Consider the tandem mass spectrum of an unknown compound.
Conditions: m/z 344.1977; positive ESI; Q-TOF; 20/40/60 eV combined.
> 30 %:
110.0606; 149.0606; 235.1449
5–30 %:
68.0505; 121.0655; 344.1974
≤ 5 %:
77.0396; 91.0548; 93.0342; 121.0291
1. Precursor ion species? [M+H]+
2. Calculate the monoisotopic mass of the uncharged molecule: 343.1896
3. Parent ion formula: C19H26N3O3+
4. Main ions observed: 235.1449 C13H19N2O2+, 149.0606 C9H9O2+, 121.0655 C8H9O+, 121.0291 C7H5O2+, 110.0606 C6H8NO+, 91.0548 C7H7+, 77.0396 C6H5+, 68.0505 C4H6N+
5. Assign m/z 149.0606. C9H9O2+
6. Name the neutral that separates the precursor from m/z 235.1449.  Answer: C6H7NO
7. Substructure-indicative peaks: 77.0396 = phenyl
8. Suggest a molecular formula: C19H25N3O3
9. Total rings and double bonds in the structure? 9
10. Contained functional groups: amide, tertiary amine, benzene ring, piperazine
11. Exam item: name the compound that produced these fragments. 1-[(3,5-dimethyl-1,2-oxazol-4-yl)methyl]-4-(3-ethoxybenzoyl)piperazine
12. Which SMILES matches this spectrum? CCOc1cccc(C(=O)N2CCN(Cc3c(C)noc3C)CC2)c1
